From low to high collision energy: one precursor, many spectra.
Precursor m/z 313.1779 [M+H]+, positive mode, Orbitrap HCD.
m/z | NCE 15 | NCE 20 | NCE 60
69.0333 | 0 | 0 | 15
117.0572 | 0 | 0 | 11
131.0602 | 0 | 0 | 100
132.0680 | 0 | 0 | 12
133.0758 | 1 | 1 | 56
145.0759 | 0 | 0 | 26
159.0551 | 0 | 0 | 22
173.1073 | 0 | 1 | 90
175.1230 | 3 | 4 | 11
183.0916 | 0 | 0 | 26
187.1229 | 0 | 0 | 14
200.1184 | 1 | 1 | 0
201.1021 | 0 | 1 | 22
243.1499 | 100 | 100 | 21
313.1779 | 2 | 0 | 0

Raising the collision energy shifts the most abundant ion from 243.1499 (C15H19N2O+) to 131.0602 (C8H7N2+).
Q: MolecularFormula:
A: C16H20N6O
Q: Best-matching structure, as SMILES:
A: CC(C)n1ccc2c(NC(=O)CCCn3cnnn3)cccc21
